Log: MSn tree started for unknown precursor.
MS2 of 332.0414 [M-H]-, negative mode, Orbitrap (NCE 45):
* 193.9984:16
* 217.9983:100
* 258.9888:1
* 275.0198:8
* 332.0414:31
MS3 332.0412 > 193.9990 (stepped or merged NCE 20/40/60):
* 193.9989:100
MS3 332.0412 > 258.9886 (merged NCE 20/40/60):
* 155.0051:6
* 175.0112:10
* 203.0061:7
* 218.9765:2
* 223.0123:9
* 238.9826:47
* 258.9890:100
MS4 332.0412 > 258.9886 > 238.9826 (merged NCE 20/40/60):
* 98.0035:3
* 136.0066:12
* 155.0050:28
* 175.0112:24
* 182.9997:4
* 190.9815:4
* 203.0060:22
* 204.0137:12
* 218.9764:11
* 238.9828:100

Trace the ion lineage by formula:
C13H10ClF3N3O2- -(C6H6N2O2)-> C7H4ClF3N-
What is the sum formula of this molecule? C13H11ClF3N3O2
Identify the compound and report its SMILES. Cn1c(Nc2ccc(Cl)c(C(F)(F)F)c2)cc(=O)n(C)c1=O
Compound: 6-[4-chloro-3-(trifluoromethyl)anilino]-1,3-dimethyl-2,4(1H,3H)-pyrimidinedione
